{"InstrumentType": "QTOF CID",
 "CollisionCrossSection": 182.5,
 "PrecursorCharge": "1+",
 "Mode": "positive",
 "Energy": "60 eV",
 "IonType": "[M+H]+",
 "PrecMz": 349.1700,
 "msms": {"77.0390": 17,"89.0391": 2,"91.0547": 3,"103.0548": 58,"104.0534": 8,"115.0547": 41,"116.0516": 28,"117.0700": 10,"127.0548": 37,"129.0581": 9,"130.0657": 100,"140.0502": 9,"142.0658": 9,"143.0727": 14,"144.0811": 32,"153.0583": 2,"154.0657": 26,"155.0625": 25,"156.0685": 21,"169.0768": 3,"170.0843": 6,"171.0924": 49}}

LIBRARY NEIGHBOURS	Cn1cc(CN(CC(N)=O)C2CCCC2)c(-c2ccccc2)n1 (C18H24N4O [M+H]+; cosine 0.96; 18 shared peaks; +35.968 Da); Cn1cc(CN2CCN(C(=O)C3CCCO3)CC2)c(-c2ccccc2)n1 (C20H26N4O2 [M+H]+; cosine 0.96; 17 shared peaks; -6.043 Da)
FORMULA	C17H24N4O2S
FRAGMENTS	171.0924 C11H11N2+, 156.0685 C10H8N2+, 154.0657 C11H8N+, 116.0516 C5H10NS+, 77.0390 C6H5+
DIAGNOSTIC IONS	77.0390 = phenyl
SMILES	Cn1cc(CN2CCC(NS(C)(=O)=O)CC2)c(-c2ccccc2)n1
